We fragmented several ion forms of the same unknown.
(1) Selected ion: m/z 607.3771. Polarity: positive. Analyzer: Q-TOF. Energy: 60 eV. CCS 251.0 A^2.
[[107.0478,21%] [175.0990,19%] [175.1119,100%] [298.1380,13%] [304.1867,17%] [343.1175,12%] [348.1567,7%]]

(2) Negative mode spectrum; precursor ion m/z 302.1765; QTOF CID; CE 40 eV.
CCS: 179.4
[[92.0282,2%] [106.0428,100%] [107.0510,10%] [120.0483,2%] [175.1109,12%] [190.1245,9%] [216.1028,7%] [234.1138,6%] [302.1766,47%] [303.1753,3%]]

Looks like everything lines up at 303.1849 from 607.3771 as [2M+H]+, 303.1838 from 302.1765 as [M-H]- neutral.
1. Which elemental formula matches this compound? C18H25NO3
2. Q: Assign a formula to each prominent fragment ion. from the [2M+H]+ precursor, 175.1119 C12H15O+; 175.0990 C11H13NO+; 107.0478 C7H7O+
3. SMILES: c1(OC2CCCC2)cccc(CN2CCCCC2C(=O)O)c1
